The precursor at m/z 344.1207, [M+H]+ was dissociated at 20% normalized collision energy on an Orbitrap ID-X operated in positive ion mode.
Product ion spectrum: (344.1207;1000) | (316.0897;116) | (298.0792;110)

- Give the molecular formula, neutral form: C18H15F2N3O2
- Inferred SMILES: CCOC(=O)c1cnc2nc(C)ccc2c1Nc1ccc(F)c(F)c1
